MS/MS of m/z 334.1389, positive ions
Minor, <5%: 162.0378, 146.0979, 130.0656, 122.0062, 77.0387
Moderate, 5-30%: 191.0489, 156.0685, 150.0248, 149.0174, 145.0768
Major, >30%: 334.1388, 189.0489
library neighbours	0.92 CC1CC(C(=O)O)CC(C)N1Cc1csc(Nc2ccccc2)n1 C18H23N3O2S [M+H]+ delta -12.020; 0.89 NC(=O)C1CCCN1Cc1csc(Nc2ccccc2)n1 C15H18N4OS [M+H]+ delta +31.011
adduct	[M+H]+
candidate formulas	C11H20ClN7O3 (0.0 ppm), C17H20FN3OS (+1.5 ppm), C16H19N3O5 (-2.5 ppm), C14H24NO6P (-7.5 ppm), C14H24FN3OS2 (-8.6 ppm); 52 CHNOPSFCl formulas within 10 ppm
formula	C17H20FN3OS
precursor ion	C17H21FN3OS+
fragments	146.0979 C7H13FNO+
diagnostic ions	77.0387 = phenyl
groups	alcohol, tertiary amine, aniline nitrogen, benzene ring, piperidine, thiazole
smiles	OCC12CN(Cc3csc(Nc4ccccc4)n3)CC(F)(C1)C2
instrument	Bruker timsTOF Pro 2
collision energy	20/40/60 eV combined
ccs	177.7
